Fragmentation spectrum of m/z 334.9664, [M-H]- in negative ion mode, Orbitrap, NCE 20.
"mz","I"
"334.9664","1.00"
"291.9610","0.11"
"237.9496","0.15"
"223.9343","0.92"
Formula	C13H9BrN2O4
Rdbe	10
Groups	imide, benzene ring, aryl bromide
Smiles	O=C1CCC(N2C(=O)c3ccc(Br)cc3C2=O)C(=O)N1
